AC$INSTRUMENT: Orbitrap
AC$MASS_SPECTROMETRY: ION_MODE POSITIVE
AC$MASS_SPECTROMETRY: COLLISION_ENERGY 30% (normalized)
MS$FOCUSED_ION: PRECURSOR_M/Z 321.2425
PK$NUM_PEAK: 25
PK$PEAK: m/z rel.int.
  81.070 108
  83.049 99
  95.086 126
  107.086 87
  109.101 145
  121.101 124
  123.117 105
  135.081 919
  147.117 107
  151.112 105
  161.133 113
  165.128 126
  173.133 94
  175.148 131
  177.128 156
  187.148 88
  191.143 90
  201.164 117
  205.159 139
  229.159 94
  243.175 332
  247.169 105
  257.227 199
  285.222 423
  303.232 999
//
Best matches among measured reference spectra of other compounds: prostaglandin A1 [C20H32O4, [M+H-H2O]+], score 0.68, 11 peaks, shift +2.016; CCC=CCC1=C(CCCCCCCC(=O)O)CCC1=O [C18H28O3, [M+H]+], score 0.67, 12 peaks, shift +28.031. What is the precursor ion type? [M+H]+. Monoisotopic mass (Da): 320.2351. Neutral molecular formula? C20H32O3. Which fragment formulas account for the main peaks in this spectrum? 303.232 C20H31O2+, 285.222 C20H29O+, 135.081 C9H11O+. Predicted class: Prenol lipids / Diterpenoids. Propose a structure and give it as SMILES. CC1=CC(=O)CC2C1(C)CCC(C)C2(C)CCC(C)CC(=O)O. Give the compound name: DITERPENE DERIV 329. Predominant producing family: Asteraceae.
